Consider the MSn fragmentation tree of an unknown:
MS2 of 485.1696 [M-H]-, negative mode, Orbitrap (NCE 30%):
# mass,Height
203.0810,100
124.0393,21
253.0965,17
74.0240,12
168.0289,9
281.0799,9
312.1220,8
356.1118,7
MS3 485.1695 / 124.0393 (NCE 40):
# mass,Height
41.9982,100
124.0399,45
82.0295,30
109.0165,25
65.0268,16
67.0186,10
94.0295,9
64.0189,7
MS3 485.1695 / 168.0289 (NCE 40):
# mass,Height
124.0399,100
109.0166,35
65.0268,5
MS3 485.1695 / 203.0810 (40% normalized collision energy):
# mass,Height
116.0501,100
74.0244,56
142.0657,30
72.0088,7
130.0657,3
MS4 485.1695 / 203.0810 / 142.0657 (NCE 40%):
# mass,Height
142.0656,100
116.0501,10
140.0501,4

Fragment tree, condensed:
C28H25N2O6-, minus C17H14O4 gives C11H11N2O2-, minus CH3NO2 gives C10H8N-
Q: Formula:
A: C28H26N2O6
Q: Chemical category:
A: Phenylpropanoids and polyketides / Coumarins and derivatives
Q: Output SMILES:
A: c12cc3oc(C)c(C)c3cc1c(C)c(CCC(=O)NC(Cc1c[nH]c3ccccc13)C(=O)O)c(=O)o2
Q: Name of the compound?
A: EiM07-28450
